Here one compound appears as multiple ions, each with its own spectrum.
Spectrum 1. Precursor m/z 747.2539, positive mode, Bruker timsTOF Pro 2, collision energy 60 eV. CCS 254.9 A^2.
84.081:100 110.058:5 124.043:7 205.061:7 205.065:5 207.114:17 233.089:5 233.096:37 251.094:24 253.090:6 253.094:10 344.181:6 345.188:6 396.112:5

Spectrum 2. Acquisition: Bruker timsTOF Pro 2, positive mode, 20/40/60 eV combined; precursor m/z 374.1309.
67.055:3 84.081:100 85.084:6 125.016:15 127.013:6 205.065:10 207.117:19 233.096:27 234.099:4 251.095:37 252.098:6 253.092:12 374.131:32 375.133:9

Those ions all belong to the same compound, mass 373.1233 from 747.2539 as [2M+H]+, 373.1236 from 374.1309 as [M+H]+.
Question: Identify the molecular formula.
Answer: C16H24ClN3O3S
Question: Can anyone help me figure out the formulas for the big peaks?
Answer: from the [M+H]+ precursor, 251.095 C13H16ClN2O+, 233.096 C9H17N2O3S+, 125.016 C7H6Cl+, 84.081 C5H10N+
Question: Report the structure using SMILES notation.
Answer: CCN(C1CCN(C(=O)NCc2ccccc2Cl)CC1)S(C)(=O)=O
